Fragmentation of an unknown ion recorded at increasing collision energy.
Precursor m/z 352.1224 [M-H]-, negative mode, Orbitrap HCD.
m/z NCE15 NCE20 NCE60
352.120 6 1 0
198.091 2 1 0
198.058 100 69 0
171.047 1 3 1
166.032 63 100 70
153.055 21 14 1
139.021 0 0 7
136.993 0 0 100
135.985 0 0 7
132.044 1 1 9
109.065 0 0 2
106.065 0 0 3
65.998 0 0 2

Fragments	136.993 C6H3NOS-
Formula	C17H23NO5S
Class	Organoheterocyclic compounds > Thiophenes > Thiophene carboxylic acids and derivatives
Smiles	CCCc1cc(C(=O)OC)c(NC(=O)C2CCCCC2C(=O)O)s1
Name	2-({[3-(methoxycarbonyl)-5-propylthien-2-yl]amino}carbonyl)cyclohexanecarboxylic acid
